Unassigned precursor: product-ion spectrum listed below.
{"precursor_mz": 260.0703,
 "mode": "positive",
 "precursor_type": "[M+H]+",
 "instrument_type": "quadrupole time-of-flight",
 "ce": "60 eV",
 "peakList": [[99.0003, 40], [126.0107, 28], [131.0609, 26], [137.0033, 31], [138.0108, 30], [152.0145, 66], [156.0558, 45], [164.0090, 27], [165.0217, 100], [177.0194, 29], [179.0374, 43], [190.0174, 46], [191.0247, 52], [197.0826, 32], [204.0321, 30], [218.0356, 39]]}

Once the [M+H]+ adduct is accounted for, M = 260.0703 - 1.0073 = 259.0630 Da.
Searched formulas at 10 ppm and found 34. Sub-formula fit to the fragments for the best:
C7H7F2N7O2 +0.4 ppm, 88%
C8H11FN5O2P -1.6 ppm, 84%
C12H10ClN5 +2.1 ppm, 92%
C10H6FN7O +4.8 ppm, 81%
Final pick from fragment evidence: C12H10ClN5, at +2.1 ppm, RDBE 10.
The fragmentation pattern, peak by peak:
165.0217 C8H6ClN2+, loss of C4H5N3
152.0145 C7H5ClN2+, loss of C5H6N3
131.0609 C8H7N2+, loss of C4H4ClN3
Structural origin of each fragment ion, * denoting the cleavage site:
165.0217 *c1nc2cc(Cl)ccc2n1C
152.0145 *c1nc2cc(Cl)ccc2n1*
131.0609 *c1ccc2c(c1)nc(*)n2C
In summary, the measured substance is Cn1c(-c2nccnc2N)nc2cc(Cl)ccc21, of composition C12H10ClN5.
